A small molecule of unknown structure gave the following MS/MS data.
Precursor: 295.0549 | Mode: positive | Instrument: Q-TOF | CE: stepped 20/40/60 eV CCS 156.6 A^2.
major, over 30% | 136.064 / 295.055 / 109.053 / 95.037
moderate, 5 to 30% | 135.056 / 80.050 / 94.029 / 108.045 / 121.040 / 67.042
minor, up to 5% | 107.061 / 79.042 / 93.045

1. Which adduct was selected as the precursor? [M+H]+
2. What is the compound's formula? C13H11FN2O3S
3. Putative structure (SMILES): O=S(=O)(c1ccccc1F)N1CCOc2ncccc21
